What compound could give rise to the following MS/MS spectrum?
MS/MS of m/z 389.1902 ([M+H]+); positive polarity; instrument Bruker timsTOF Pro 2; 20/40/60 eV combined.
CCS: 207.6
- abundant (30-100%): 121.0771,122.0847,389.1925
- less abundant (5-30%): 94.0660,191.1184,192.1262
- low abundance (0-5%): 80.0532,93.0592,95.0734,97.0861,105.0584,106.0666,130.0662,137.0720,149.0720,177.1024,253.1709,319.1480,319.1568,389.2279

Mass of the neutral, [M+H]+ basis: 389.1902 - 1.0073 = 388.1829 Da
Of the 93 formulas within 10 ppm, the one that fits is C21H28N2O3S (+2.2 ppm, RDBE 9).
Interpreting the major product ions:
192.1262 C11H16N2O+, loss of C10H13O2S
191.1184 C11H15N2O+, loss of C10H14O2S
122.0847 C7H10N2+, loss of C14H19O3S
121.0771 C7H9N2+, loss of C14H20O3S
106.0666 C7H8N+, loss of C14H21NO3S
Assign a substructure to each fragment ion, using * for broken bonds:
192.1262 *Nc1cccc(NC(=O)CCC)c1C
191.1184 *Nc1cccc(NC(=O)CCC)c1C
122.0847 *Nc1cccc(N*)c1C
121.0771 *Nc1cccc(N*)c1C
Match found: C21H28N2O3S / CCCC(=O)Nc1cccc(NS(=O)(=O)c2ccc(CC(C)C)cc2)c1C
